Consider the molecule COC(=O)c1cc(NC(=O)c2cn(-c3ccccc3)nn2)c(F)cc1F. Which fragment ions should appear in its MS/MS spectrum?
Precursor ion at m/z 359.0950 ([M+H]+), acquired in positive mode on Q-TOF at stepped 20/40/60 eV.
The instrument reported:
strong (>30%): 89.0388 104.0497 116.0496 117.0574 118.0647 144.0446 299.0627 303.0942
Collision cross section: 180.6
